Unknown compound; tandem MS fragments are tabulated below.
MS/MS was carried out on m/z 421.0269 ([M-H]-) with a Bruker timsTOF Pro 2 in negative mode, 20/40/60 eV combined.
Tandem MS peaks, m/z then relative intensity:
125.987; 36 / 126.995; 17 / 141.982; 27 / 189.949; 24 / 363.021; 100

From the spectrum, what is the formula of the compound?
C18H15ClN2O6S
What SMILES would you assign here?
COc1ccc(NS(=O)(=O)c2ccc(OCC(=O)O)c(Cl)c2)c2ncccc12
What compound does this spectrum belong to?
2-{2-chloro-4-[(5-methoxyquinolin-8-yl)sulfamoyl]phenoxy}acetic acid
